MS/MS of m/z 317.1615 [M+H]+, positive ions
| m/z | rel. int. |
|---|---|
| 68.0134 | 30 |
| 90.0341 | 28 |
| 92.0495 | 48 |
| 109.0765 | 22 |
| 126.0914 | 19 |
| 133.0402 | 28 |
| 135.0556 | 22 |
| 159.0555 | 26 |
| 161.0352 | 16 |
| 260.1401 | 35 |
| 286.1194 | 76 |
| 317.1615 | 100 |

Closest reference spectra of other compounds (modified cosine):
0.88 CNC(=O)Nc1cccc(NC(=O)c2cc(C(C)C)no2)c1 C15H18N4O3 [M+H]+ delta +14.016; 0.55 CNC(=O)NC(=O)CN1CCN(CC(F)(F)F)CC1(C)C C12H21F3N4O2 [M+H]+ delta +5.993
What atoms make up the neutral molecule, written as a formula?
C16H20N4O3
Note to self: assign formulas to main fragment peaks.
286.1194 C15H16N3O3+, 260.1401 C14H18N3O2+, 159.0555 C9H7N2O+, 133.0402 C7H5N2O+, 109.0765 C6H9N2+, 92.0495 C6H6N+, 90.0341 C6H4N+, 68.0134 C3H2NO+
Write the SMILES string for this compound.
CCC(C)c1cc(C(=O)Nc2cccc(NC(=O)NC)c2)on1
Instrument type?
Bruker timsTOF Pro 2
Which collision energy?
stepped 20/40/60 eV
Collision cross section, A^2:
186.9
